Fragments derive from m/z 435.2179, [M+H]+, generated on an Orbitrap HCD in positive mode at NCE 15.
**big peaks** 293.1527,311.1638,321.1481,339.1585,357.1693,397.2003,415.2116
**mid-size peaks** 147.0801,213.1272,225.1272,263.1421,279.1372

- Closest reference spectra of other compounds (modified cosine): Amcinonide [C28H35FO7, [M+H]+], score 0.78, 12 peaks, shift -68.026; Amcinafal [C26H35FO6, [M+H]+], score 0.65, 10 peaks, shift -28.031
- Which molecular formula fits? C24H31FO6
- Major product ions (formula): 415.2116 C24H31O6+; 397.2003 C24H29O5+; 357.1693 C21H25O5+; 339.1585 C21H23O4+; 321.1481 C21H21O3+; 311.1638 C20H23O3+; 293.1527 C20H21O2+; 225.1272 C16H17O+
- From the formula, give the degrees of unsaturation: 9
- SMILES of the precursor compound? CC12C=CC(=O)C=C1CCC1C3CC4OC(C)(C)OC4(C(=O)CO)C3(C)CC(O)C12F
- Putative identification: Triamcinolone acetonide
